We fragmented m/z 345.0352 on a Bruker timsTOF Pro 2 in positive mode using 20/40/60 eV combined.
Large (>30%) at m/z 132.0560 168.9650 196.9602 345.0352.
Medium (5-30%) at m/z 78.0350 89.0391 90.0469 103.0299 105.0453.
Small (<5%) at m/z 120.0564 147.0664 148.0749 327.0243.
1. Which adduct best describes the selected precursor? [M+H]+
2. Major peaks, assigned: 327.0243 C15H12BrN4+, 196.9602 C8H6BrO+, 168.9650 C7H6Br+, 132.0560 C7H6N3+, 103.0299 C6H3N2+, 90.0469 C7H6+, 89.0391 C7H5+
3. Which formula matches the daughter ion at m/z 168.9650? C7H6Br+
4. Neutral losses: H2O (water) to 327.0243
5. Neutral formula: C15H13BrN4O
6. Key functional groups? amide, benzene ring, pyridine, imidazole, aryl bromide
7. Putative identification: 3-bromo-N-({3H-imidazo[4,5-b]pyridin-2-yl}methyl)-5-methylbenzamide
8. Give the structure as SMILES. Cc1cc(Br)cc(C(=O)NCc2nc3cccnc3[nH]2)c1
